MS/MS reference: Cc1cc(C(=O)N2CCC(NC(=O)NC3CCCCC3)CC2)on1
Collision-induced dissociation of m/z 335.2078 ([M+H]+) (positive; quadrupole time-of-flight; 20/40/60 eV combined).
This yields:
strong (>30%): 193.098 210.125 110.024 82.029
medium (5-30%): 139.051 100.112 84.081
weak (<5%): 83.086 236.103
